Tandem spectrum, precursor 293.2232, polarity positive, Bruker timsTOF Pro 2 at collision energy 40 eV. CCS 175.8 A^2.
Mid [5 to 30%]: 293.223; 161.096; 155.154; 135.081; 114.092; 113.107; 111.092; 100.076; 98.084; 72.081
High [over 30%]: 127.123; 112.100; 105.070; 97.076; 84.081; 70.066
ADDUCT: [M+H]+
CANDIDATE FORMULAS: C14H29FN2O3 (-1.0 ppm), C15H33O3P (-2.8 ppm), C17H28N2O2 (+2.9 ppm), C16H33ClO2 (-3.4 ppm), C14H32N2O2S (-8.6 ppm); 9 CHNOPSFCl formulas within 10 ppm
FORMULA: C17H28N2O2
FRAGMENTS: 127.123 C7H15N2+, 114.092 C6H12NO+, 112.100 C6H12N2+, 105.070 C8H9+, 97.076 C5H9N2+, 84.081 C5H10N+, 72.081 C4H10N+, 70.066 C4H8N+
SMILES: C1CN(CC(O)COc2ccc(CC)cc2)CCN1CC
